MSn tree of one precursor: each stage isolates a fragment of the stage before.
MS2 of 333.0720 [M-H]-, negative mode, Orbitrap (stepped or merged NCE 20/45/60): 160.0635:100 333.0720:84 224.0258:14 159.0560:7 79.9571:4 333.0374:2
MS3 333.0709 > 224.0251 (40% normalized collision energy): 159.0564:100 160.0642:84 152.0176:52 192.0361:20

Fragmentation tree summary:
C16H14FN2O3S- -(C7H6F)-> C9H8N2O3S-
Deduce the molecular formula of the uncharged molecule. C16H15FN2O3S. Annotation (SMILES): CN1C(=O)Cc2cc(NS(=O)(=O)Cc3ccc(F)cc3)ccc21.
